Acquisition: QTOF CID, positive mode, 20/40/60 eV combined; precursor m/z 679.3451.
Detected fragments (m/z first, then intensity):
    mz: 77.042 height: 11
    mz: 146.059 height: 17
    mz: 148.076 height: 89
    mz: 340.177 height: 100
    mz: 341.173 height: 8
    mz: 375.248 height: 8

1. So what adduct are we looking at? [2M+H]+
2. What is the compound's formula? C18H21N5O2
3. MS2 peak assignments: 340.177 C18H22N5O2+, 148.076 C9H10NO+, 146.059 C9H8NO+
4. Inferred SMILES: O=C(C1NCCOc2ccccc21)N1CCN(c2cnccn2)CC1
